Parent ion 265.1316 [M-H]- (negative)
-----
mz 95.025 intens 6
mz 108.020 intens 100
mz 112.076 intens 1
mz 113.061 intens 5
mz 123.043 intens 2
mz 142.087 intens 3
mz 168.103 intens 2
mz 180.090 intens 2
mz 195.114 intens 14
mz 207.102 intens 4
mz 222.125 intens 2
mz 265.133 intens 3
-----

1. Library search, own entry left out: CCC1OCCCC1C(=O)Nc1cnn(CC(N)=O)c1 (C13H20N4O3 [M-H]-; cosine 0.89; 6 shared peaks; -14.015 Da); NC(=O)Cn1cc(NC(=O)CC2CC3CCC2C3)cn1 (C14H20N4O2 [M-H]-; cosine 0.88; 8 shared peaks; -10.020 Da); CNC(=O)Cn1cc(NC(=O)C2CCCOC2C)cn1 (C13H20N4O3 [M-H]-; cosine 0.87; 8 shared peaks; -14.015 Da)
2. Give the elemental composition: C12H18N4O3
3. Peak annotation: 142.087 C7H12NO2-; 113.061 C6H9O2-; 108.020 C4H2N3O-; 95.025 C4H3N2O-
4. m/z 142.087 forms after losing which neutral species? C5H5N3O
5. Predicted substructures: amide, pyrazole
6. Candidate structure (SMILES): CC1(C(=O)Nc2cnn(CC(N)=O)c2)CCCOC1
7. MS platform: Bruker timsTOF Pro 2
8. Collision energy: 40 eV
9. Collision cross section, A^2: 166.8
